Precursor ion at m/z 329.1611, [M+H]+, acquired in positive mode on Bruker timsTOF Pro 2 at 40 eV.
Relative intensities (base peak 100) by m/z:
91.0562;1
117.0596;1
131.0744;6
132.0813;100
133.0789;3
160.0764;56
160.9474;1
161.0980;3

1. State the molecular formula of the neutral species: C17H20N4O3
2. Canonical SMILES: Cc1noc(C2CC(O)CN2C(=O)c2ccc3c(c2)N(C)CC3)n1
